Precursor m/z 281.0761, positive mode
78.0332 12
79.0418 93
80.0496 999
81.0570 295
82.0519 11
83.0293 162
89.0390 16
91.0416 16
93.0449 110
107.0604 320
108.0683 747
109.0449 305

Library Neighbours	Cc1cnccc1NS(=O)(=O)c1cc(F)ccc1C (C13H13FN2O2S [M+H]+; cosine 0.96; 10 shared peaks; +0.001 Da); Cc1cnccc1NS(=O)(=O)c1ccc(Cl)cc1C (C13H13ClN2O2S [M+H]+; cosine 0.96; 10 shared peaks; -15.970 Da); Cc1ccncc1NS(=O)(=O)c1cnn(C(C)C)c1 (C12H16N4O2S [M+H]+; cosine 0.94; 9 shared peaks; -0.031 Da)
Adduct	[M+H]+
Neutral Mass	280.0682
Candidate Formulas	C13H13FN2O2S (+2.3 ppm), C8H9ClN10 (-4.3 ppm), C13H16N2OS2 (-5.6 ppm), C6H16ClF2N4O2P (+7.4 ppm); 43 CHNOPSFCl formulas within 10 ppm
Formula	C13H13FN2O2S
Smiles	Cc1cnccc1NS(=O)(=O)c1ccc(F)cc1C
Instrument	Bruker timsTOF Pro 2
Collision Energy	60 eV
Ccs	161.6
